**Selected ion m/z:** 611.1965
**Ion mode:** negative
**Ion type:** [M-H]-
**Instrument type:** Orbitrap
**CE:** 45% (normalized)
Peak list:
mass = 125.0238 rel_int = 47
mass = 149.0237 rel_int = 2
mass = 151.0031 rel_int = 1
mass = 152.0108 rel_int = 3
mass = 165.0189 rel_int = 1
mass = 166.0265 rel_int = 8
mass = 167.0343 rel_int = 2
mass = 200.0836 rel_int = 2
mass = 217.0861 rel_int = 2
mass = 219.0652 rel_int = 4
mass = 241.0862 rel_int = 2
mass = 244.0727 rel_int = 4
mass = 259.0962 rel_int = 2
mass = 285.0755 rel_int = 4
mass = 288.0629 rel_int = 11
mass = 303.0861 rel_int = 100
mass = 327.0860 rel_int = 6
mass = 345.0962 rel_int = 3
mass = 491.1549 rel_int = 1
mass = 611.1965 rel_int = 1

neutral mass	612.2054
candidate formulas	C27H31ClFN10O2P (-0.6 ppm), C28H47Cl2O4PS2 (+1.2 ppm), C16H39Cl2F4N10O2PS (+1.4 ppm), C28H36O15 (-2.7 ppm), C27H35F6N2O3PS (+4.5 ppm); 425 CHNOPSFCl formulas within 5 ppm
formula	C28H36O15
precursor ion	C28H35O15-
rdbe	11
class	Flavonoid glycosides
np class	Shikimates and Phenylpropanoids > Flavonoids > Chalcones
groups	ketone, phenol, alcohol, methoxy, glycoside, benzene ring
smiles	COc1ccc(CCC(=O)c2c(O)cc(OC3OC(CO)C(O)C(O)C3OC3OC(C)C(O)C(O)C3O)cc2O)cc1O
name	neohesperidin dihydrochalcone
reported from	Vicia faba, Citrus reticulata, Citrus deliciosa
